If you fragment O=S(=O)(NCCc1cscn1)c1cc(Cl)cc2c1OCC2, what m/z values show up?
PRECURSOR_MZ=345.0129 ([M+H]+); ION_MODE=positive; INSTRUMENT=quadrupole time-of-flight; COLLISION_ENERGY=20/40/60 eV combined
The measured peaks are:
[345.0135, 100] = C13H14ClN2O3S2+, [125.0162, 46] = C5H5N2S+, [153.0109, 27] = C8H6ClO+, [190.9952, 27], [112.0224, 21] = C5H6NS+, [89.0394, 9] = C7H5+, [216.9725, 8] = C8H6ClO3S+, [99.0056, 8]
CCS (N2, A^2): 175.5
